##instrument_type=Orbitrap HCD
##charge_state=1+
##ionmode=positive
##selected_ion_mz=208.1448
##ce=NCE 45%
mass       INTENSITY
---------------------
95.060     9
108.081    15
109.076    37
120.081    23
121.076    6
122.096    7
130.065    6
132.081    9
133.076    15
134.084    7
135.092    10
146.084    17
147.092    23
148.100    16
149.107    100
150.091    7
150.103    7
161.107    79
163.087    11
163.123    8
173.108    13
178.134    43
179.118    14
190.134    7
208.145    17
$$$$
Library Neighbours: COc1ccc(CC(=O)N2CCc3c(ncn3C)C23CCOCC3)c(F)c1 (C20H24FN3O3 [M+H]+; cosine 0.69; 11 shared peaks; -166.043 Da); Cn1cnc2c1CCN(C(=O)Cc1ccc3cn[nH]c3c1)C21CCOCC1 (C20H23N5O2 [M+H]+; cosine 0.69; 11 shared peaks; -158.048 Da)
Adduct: [M+H]+
Formula: C11H17N3O
Smiles: Cn1cnc2c1CCNC21CCOCC1
